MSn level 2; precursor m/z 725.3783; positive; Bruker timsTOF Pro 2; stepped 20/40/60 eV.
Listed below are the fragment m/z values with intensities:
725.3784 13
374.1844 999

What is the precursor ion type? [2M+Na]+. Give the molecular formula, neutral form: C21H25N3O2. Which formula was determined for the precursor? C42H50N6NaO4+. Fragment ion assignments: 374.1844 C21H25N3NaO2+.
